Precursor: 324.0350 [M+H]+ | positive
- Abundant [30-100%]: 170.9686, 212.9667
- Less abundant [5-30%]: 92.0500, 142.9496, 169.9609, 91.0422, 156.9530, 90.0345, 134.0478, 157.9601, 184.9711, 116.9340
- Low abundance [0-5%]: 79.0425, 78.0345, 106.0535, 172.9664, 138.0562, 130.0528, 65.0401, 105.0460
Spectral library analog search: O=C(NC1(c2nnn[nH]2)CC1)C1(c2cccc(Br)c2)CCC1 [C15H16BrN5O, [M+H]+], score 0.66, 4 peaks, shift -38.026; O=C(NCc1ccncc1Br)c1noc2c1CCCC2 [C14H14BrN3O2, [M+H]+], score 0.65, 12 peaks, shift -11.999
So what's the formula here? C13H14BrN3O2
Can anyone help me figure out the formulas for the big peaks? 212.9667 C7H6BrN2O+; 170.9686 C6H6BrN+; 92.0500 C6H6N+
What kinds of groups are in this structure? amide, pyridine, aryl bromide
Structure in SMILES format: n1oc(CCC)cc1C(=O)NCc1cncc(Br)c1
Instrument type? Bruker timsTOF Pro 2
Energy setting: 60 eV
CCS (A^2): 174.7
